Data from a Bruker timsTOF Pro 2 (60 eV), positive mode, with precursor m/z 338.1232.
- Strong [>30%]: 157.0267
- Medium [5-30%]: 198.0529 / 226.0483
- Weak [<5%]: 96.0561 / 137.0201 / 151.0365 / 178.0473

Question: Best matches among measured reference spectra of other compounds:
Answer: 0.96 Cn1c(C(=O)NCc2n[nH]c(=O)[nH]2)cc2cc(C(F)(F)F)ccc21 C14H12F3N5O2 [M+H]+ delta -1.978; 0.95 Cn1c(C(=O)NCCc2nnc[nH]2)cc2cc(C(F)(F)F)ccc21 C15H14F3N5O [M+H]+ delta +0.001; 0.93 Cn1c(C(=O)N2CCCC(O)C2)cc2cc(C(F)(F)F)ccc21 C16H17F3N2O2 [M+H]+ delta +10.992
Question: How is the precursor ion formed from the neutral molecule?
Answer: [M+H]+
Question: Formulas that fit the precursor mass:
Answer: C13H19F3N3O2P (-2.3 ppm), C15H14F3N5O (+2.6 ppm), C11H21FN5O2PS (+6.4 ppm), C8H19F3N5O4P (+9.6 ppm); 58 CHNOPSFCl formulas within 10 ppm
Question: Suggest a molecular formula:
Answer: C15H14F3N5O
Question: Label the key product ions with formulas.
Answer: 226.0483 C11H7F3NO+, 198.0529 C10H7F3N+
Question: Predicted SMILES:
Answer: C(=O)(NCc1n[nH]c(C)n1)c1cc2cc(C(F)(F)F)ccc2n1C
Question: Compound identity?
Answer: 1-methyl-N-[(5-methyl-1H-1,2,4-triazol-3-yl)methyl]-5-(trifluoromethyl)-1H-indole-2-carboxamide
